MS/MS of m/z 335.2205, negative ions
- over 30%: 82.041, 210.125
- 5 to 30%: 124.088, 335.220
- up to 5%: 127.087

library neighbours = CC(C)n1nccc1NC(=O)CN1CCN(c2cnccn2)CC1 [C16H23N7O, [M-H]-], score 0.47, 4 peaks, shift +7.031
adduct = [M-H]-
neutral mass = 336.2274
candidate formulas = C16H28N6O2 (+1.2 ppm), C21H33FS (-2.7 ppm), C11H29ClN10 (+3.7 ppm), C21H30F2O (+3.9 ppm), C13H32N6O2S (-8.8 ppm); 19 CHNOPSFCl formulas within 10 ppm
formula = C16H28N6O2
precursor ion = C16H27N6O2-
fragments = 210.125 C10H16N3O2-; 124.088 C6H10N3-; 82.041 C3H4N3-
smiles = CC(C)n1nccc1NC(=O)NCCCN1CCC(C(N)=O)CC1
instrument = Bruker timsTOF Pro 2
collision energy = stepped 20/40/60 eV
ccs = 179.8
